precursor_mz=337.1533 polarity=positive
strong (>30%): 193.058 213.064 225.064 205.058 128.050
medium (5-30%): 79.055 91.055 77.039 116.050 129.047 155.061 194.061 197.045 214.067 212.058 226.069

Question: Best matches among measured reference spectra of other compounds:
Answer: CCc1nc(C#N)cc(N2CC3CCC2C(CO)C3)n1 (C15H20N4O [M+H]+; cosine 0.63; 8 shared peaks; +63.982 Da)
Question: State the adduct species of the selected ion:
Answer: [M+H]+
Question: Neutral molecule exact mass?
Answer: 336.1449
Question: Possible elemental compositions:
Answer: C8H20F4N8S (-2.2 ppm), C18H19F3N2O (+3.2 ppm), C15H23F3N2OS (-6.8 ppm), C17H27ClF2S (-8.9 ppm), C15H28O4S2 (+9.3 ppm); 51 CHNOPSFCl formulas within 10 ppm
Question: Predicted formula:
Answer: C18H19F3N2O
Question: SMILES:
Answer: OCC12CCC(CC1)N(c1cc(C(F)(F)F)nc3ccccc13)C2
Question: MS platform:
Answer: Bruker timsTOF Pro 2
Question: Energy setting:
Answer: 60 eV
Question: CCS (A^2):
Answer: 175.8
